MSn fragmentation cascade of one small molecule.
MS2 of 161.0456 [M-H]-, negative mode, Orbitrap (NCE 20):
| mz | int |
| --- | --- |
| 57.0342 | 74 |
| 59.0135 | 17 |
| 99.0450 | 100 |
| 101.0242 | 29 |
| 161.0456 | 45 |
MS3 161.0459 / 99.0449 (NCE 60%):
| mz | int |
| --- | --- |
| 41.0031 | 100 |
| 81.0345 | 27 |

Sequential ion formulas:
C6H9O5-, minus CH2O3 gives C5H7O2-
1. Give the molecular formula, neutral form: C6H10O5
2. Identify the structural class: Fatty acids and conjugates
3. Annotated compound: Meglutol
4. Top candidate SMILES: CC(O)(CC(=O)O)CC(=O)O
